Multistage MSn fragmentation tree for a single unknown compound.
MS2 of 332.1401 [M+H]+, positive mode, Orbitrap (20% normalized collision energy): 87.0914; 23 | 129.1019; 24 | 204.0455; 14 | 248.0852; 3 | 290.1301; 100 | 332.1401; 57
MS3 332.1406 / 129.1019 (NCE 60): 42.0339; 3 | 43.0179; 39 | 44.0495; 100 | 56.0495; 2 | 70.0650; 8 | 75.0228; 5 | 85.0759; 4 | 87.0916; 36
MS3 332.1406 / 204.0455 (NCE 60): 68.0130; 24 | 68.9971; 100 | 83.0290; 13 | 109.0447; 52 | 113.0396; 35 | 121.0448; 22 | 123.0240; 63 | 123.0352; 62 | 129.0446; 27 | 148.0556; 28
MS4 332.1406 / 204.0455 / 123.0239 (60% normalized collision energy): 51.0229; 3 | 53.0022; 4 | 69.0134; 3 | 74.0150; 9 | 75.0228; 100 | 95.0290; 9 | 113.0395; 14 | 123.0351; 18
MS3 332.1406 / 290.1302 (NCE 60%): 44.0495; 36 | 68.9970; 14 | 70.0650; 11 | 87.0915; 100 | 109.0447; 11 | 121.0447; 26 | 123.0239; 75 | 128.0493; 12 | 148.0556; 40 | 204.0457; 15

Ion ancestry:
C17H19FN3O3+, minus C11H6FNO2 gives C6H13N2O+
C17H19FN3O3+, minus C6H12N2O gives C11H7FNO2+
C17H19FN3O3+, minus C2H2O gives C15H17FN3O2+
Formula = C17H18FN3O3
Smiles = CC(=O)N1CCN(C(=O)Cc2cc(-c3ccc(F)cc3)on2)CC1
